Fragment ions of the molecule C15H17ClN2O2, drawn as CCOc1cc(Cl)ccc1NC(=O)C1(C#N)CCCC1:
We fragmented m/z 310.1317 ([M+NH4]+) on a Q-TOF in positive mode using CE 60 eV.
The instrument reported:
strong (>30%): 110.9999 138.9952
medium (5-30%): 75.0229 84.0809 86.0964
weak (<5%): 74.0154 112.0763
CCS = 176.6
